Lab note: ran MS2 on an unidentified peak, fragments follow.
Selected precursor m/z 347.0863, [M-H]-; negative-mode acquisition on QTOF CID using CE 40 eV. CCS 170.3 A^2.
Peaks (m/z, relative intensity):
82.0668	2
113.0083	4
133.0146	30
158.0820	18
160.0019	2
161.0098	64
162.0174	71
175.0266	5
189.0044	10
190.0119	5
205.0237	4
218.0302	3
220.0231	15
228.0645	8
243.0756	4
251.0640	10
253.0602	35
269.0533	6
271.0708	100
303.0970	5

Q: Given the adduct [M-H]-, what is the neutral mass? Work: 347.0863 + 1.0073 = 348.0936 Da.
formula_candidates=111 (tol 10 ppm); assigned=C14H15F3N2O5; error=+0.8 ppm; rdbe=7
Working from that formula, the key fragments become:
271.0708 C12H10F3N2O2-, loss of C2H4O3
253.0602 C12H8F3N2O-, loss of C2H6O4
162.0174 C6H3F3NO-, loss of C8H11NO4
161.0098 C6H2F3NO-, loss of C8H12NO4
158.0820 C7H12NO3-, loss of C7H2F3NO2
For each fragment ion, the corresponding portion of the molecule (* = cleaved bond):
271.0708 *CC1(*)CCCN1C(=O)c1ccc(C(F)(F)F)[nH]c1=O
162.0174 *c1ccc(C(F)(F)F)[nH]c1=O
161.0098 *c1ccc(C(F)(F)F)[nH]c1=O
158.0820 *N1CCCC1(COC)C(=O)O
Formula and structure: C14H15F3N2O5; COCC1(C(=O)O)CCCN1C(=O)c1ccc(C(F)(F)F)[nH]c1=O
